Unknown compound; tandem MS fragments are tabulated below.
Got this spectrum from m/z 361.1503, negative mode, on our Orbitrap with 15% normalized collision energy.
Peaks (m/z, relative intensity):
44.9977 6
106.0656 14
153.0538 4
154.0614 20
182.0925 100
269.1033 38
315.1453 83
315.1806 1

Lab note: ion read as [M+HCOO]-, so M = 361.1503 - 44.9982 = 316.1521 Da.
My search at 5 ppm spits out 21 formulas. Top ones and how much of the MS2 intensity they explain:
C10H21N8O2P -1.3 ppm, 100%
C11H21ClN8O -1.9 ppm, 100%
C14H22F2N4S -3.9 ppm, 85%
C16H20N4O3 -4.6 ppm, 100%
Rather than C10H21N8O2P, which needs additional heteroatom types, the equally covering C16H20N4O3 is selected (-4.6 ppm, RDBE 9).
Interpreting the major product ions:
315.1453 C16H19N4O3-, loss of formic acid from the adduct (CH2O2)
269.1033 C14H13N4O2-, loss of C3H8O3
182.0925 C8H12N3O2-, loss of C9H9NO3
154.0614 C6H8N3O2-, loss of C11H13NO3
153.0538 C6H7N3O2-, loss of C11H14NO3
106.0656 C7H8N-, loss of C10H13N3O5
This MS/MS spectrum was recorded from CCOc1ncc(NC(=O)Nc2ccccc2C)c(OCC)n1, which has the formula C16H20N4O3.
